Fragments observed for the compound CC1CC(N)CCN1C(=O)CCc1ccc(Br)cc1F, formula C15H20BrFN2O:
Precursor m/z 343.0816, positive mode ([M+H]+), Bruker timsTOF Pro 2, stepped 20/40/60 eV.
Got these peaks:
69.0703	3
98.0966	100
102.0467	2
108.0370	2
115.1233	13
122.0531	18
186.9562	12
200.9714	9
326.0551	9
343.0816	25
Collision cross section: 168.4
